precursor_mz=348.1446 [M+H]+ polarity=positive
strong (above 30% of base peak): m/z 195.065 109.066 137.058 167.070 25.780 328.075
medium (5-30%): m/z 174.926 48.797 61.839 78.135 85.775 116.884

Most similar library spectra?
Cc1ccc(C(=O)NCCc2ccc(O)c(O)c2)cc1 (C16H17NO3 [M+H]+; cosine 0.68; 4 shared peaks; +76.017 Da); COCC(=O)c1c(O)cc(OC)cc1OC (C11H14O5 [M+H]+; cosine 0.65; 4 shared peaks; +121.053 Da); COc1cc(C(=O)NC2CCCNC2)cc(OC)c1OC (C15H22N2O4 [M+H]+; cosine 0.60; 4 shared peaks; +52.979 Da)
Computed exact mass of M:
347.1369
MolecularFormula:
C18H21NO6
Write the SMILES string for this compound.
c1(OC)cc(OC)ccc1C(NC(=O)c1oc(CC)cc1C)C(=O)O
Instrument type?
Bruker timsTOF Pro 2
Which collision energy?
20/40/60 eV combined
Collision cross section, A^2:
265.9
